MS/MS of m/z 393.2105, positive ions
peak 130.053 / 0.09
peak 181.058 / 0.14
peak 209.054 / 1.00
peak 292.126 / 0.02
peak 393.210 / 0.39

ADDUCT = [M+H]+
NEUTRAL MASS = 392.2024
CANDIDATE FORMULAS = C20H26F2N4O2 (+2.1 ppm), C10H24F4N10O2 (+3.2 ppm), C20H34F2OS2 (+3.3 ppm), C12H28N10O3S (-8.8 ppm), C12H27F3N6O5 (+9.5 ppm); 76 CHNOPSFCl formulas within 10 ppm
FORMULA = C20H26F2N4O2
GROUPS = amide, tertiary amine, benzene ring, piperidine, morpholine, imidazole
SMILES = CC1CN(C2CCN(C(=O)c3ccc4c(c3)nc(C(F)F)n4C)CC2)CCO1
INSTRUMENT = Bruker timsTOF Pro 2
COLLISION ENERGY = stepped 20/40/60 eV
CCS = 193.2
